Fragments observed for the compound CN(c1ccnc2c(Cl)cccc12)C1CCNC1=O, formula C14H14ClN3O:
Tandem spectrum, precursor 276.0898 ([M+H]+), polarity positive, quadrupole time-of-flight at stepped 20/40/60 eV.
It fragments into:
INTENSE: m/z 276.091 [C14H15ClN3O+] 191.038 [C10H8ClN2+]
MODERATE: m/z 193.053 [C10H10ClN2+] 190.032 163.019 156.069 [C10H8N2+] 155.061 [C10H7N2+] 128.050 [C9H6N+]
